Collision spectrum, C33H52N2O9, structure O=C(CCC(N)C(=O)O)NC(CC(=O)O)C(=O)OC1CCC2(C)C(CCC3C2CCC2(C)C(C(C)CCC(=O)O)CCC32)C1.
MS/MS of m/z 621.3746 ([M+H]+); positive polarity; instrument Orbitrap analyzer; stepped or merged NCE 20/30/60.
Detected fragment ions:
67.054  7 = C5H7+; 74.023  18 = C2H4NO2+; 81.070  15 = C6H9+; 84.044  20 = C4H6NO+; 88.039  26 = C3H6NO2+; 93.070  8 = C7H9+;
95.085  14 = C7H11+; 107.085  9 = C8H11+; 109.101  7 = C8H13+; 116.034  8 = C4H6NO3+; 121.101  10 = C9H13+; 130.050  9 = C5H8NO3+;
134.045  100 = C4H8NO4+; 135.117  11 = C10H15+; 149.132  6 = C11H17+; 163.148  5 = C12H19+; 200.056  5 = C8H10NO5+; 246.061  6 = C9H12NO7+;
263.088  65 = C9H15N2O7+; 359.295  5 = C24H39O2+
